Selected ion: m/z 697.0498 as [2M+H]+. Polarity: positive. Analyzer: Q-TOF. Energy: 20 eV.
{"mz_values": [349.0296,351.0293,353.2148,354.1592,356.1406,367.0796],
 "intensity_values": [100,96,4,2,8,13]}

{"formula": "C14H13BrN4O2", "fragments": "349.0296 C14H14BrN4O2+"}
